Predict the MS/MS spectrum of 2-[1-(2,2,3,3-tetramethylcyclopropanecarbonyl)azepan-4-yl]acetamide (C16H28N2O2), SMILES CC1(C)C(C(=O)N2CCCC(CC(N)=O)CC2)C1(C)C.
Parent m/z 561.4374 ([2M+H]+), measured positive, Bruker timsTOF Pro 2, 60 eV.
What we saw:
83.0852 58
96.0818 50
97.1008 30
125.0962 800
140.1084 124
157.1343 999
281.2235 41
Collision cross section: 229.4
